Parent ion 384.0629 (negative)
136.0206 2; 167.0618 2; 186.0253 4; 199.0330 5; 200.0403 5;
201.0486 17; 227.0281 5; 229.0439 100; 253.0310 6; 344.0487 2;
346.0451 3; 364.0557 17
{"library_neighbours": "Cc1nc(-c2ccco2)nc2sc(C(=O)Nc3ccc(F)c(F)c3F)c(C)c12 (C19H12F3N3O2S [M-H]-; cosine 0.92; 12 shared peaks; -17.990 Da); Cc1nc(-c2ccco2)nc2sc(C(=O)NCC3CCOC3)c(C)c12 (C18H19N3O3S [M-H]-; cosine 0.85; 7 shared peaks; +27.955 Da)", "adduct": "[M-H]-", "candidate_formulas": "C19H13F2N3O2S (+1.4 ppm), C10H17Cl2F4N5O2 (+1.6 ppm), C12H16N7O4PS (-5.3 ppm); 182 CHNOPSFCl formulas within 10 ppm", "formula": "C19H13F2N3O2S", "groups": "amide, benzene ring, furan, thiophene, pyrimidine, aryl fluoride", "smiles": "Cc1nc(-c2ccco2)nc2sc(C(=O)Nc3ccc(F)cc3F)c(C)c12", "instrument": "Bruker timsTOF Pro 2", "collision_energy": "40 eV", "ccs": "189.6"}
